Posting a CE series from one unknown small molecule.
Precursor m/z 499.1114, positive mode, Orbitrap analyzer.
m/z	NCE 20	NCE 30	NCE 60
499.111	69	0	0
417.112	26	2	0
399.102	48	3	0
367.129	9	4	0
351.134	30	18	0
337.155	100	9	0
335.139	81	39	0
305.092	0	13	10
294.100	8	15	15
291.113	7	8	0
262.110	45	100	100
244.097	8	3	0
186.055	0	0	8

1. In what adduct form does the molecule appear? [M+H]+
2. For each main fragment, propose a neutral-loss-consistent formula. 399.102 C20H19N2O5S+; 337.155 C20H21N2O3+; 335.139 C20H19N2O3+; 305.092 C18H13N2O3+
3. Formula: C23H22N4O5S2
4. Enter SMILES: CCOC(=O)C1(C)C=C(Nc2ccc(S(=O)(=O)Nc3nccs3)cc2)C(=O)N1c1ccccc1
